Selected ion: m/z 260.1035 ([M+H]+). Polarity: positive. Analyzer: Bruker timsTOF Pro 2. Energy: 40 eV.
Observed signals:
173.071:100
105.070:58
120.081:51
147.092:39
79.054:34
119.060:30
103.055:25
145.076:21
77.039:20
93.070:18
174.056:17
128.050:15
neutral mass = 259.0957
precursor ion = C13H14N3O3+
fragments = 173.071 C10H9N2O+, 147.092 C9H11N2+, 145.076 C9H9N2+, 119.060 C7H7N2+, 105.070 C8H9+, 103.055 C8H7+, 79.054 C6H7+, 77.039 C6H5+
diagnostic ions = 77.039 = phenyl
formula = C13H13N3O3
rdbe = 9
groups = carbamate, benzene ring
smiles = CCc1ccc(-c2noc(C3COC(=O)N3)n2)cc1
